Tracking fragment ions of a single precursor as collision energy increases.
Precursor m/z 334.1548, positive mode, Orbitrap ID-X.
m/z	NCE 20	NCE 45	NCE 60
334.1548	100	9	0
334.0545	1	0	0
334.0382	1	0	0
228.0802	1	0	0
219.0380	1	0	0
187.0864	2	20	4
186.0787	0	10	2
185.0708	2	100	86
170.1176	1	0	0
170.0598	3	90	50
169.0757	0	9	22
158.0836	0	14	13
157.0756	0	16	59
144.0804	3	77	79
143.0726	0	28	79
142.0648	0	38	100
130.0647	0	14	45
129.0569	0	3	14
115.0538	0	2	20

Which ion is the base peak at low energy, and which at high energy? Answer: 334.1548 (C20H20N3O2+) and 142.0648 (C10H8N+), respectively.
Question: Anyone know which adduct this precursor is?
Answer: [M+H]+
Question: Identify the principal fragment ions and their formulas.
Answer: 187.0864 C11H11N2O+; 185.0708 C11H9N2O+; 170.0598 C11H8NO+; 169.0757 C11H9N2+; 158.0836 C10H10N2+; 157.0756 C10H9N2+; 144.0804 C10H10N+; 143.0726 C10H9N+
Question: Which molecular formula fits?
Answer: C20H19N3O2
Question: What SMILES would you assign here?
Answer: c1ccc(OCC)c(C=NNC(=O)c2cc3ccccc3nc2C)c1
